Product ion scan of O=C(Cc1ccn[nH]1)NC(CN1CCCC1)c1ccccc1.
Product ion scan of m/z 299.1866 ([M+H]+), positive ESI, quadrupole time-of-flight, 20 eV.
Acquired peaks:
228.1134 Th / 1.00 [C13H14N3O+]
299.1867 Th / 0.95 [C17H23N4O+]
174.1285 Th / 0.34 [C12H16N+]
108.0564 Th / 0.15 [C5H6N3+]
120.0815 Th / 0.08 [C8H10N+]
121.0656 Th / 0.04
